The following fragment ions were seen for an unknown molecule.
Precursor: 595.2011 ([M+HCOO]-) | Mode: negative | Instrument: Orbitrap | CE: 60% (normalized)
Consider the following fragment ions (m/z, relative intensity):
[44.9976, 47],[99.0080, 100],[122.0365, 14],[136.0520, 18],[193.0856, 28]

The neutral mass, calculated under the [M+HCOO]- assumption, is 595.2011 - 44.9982 = 550.2029 Da.
There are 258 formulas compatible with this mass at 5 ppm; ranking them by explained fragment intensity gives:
C28H36Cl2F4O2 +0.1 ppm, 100%
C29H28F2N4O5 +0.2 ppm, 100%
C25H33F3O10 +0.6 ppm, 100%
C31H34O7S +0.7 ppm, 100%
C27H34O12 -3.9 ppm, 100%
Result: C27H34O12 (-3.9 ppm, RDBE 11). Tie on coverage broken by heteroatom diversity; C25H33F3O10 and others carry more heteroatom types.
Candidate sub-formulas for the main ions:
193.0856 C11H13O3-, loss of C17H22O11
136.0520 C8H8O2-, loss of C20H27O12
122.0365 C7H6O2-, loss of C21H29O12
99.0080 C4H3O3-, loss of C24H32O11
44.9976 CHO2-, loss of C27H34O12
Structural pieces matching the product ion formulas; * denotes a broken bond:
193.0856 *OCC(*)Cc1ccc(OC)c(OC)c1
136.0520 *c1ccc(OC)c(OC)c1
99.0080 *C1COC(=O)C1(*)O
Output: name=Tracheloside; formula=C27H34O12; smiles=COc1ccc(CC2COC(=O)C2(O)Cc2ccc(OC3OC(CO)C(O)C(O)C3O)c(OC)c2)cc1OC
Can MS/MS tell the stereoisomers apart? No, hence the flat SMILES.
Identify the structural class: Lignan glycosides
